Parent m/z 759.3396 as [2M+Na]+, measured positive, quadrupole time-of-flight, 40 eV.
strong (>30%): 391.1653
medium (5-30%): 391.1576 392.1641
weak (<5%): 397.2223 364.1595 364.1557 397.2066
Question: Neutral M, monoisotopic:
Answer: 368.1736
Question: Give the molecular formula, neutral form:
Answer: C21H24N2O4
Question: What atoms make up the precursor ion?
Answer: C42H48N4NaO8+
Question: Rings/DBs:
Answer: 11
